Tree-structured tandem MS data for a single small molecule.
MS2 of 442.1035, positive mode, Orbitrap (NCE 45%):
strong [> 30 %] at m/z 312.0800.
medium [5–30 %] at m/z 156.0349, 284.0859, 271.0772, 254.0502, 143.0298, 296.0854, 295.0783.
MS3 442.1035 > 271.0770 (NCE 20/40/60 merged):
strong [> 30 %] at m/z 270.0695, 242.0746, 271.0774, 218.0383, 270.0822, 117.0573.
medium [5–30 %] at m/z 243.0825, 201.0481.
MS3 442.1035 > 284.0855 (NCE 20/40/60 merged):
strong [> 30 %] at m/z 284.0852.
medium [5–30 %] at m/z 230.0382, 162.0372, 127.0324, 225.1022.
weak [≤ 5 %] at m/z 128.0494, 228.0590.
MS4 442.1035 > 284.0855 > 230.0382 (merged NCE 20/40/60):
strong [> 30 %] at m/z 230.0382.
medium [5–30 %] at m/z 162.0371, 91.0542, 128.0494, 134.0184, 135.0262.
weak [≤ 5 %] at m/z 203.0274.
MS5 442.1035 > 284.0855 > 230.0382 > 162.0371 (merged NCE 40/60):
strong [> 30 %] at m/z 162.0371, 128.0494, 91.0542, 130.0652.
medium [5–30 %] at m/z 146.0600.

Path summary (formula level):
C22H18F2N3O3S+ -(C7H4F2O2)-> C15H14N3OS+ -(C4H6)-> C11H8N3OS+
adduct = [M+H]+
formula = C22H17F2N3O3S
smiles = s1cc(-c2cccc(NC(=O)COc3ccc(F)cc3F)c2)n2c(=O)c(C)c(C)nc12
